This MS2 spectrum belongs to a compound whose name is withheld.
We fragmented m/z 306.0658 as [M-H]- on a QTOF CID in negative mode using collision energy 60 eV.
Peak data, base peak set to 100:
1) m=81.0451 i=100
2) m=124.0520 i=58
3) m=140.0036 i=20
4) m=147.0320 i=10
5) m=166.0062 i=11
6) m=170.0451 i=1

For [M-H]- the neutral molecule weighs 306.0658 + 1.0073 = 307.0731.
Accurate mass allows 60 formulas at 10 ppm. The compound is C14H14ClN3O3 (+2.3 ppm, 9 rings plus double bonds).
Peak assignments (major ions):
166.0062 C8H5ClNO-, loss of C6H8N2O2
124.0520 C5H6N3O-, loss of C9H7ClO2
81.0451 C4H5N2-, loss of C10H8ClNO3
The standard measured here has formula C14H14ClN3O3 and structure COc1cccc(Cl)c1CC(=O)Nc1cc(C)[nH]c(=O)n1.
